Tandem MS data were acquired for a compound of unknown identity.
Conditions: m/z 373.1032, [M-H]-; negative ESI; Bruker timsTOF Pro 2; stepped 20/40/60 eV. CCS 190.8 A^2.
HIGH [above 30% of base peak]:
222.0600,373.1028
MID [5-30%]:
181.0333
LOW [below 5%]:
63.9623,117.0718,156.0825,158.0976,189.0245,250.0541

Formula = C19H19FN2O3S
Smiles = O=C1C(NS(=O)(=O)c2ccc3c(c2)CCC3)CCN1c1ccccc1F
